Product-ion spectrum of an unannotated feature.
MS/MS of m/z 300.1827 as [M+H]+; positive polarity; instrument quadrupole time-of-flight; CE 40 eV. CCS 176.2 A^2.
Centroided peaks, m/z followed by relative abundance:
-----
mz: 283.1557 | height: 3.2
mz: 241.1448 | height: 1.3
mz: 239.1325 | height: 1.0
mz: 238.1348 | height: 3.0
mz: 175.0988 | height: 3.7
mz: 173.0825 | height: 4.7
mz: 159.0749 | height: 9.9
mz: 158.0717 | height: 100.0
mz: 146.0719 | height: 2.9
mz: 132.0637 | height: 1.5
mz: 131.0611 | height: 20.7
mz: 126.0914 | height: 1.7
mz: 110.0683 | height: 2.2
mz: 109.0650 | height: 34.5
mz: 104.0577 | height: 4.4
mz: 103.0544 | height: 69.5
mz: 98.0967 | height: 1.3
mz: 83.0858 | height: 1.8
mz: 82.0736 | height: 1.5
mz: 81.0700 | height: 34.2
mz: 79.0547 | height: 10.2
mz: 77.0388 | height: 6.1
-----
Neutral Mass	299.1746
Fragments	283.1557 C16H19N4O+; 175.0988 C9H11N4+; 173.0825 C9H9N4+; 158.0717 C9H8N3+; 109.0650 C7H9O+; 81.0700 C6H9+; 79.0547 C6H7+; 77.0388 C6H5+
Formula	C16H21N5O
Smiles	c1(-n2cnc(CNC3CCCCC3C(N)=O)n2)ccccc1
